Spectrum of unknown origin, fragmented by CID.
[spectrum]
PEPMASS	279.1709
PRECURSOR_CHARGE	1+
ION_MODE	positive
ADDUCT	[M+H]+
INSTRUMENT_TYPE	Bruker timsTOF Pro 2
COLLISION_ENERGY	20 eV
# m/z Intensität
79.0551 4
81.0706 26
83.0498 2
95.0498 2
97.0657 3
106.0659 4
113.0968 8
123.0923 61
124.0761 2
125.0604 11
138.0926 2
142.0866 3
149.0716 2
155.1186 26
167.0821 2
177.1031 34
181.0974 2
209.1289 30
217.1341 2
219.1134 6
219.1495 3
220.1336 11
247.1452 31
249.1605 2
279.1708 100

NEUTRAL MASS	278.1630
PRECURSOR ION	C15H23N2O3+
FRAGMENTS	247.1452 C14H19N2O2+; 209.1289 C11H17N2O2+; 177.1031 C10H13N2O+; 123.0923 C7H11N2+; 81.0706 C6H9+
NEUTRAL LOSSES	CH4O (methanol) to 247.1452
FORMULA	C15H22N2O3
RDBE	6
GROUPS	methoxy
SMILES	C1CCC(COC)(c2noc(C3CC34CCOC4)n2)C1
